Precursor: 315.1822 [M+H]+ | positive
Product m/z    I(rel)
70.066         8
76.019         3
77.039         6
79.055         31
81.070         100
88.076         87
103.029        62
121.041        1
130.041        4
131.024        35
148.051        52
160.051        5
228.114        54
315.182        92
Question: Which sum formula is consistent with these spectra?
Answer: C17H22N4O2
Question: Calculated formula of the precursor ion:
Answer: C17H23N4O2+
Question: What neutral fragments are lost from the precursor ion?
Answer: C4H9NO (morpholine) to 228.114
Question: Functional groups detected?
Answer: amide, tertiary amine, nitrile, pyridine, morpholine
Question: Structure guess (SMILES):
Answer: N#Cc1ccc(C(=O)NCC2(N3CCOCC3)CCCC2)nc1
Question: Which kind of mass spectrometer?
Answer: Bruker timsTOF Pro 2
Question: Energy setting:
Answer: 20/40/60 eV combined
Question: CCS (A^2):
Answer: 177.1
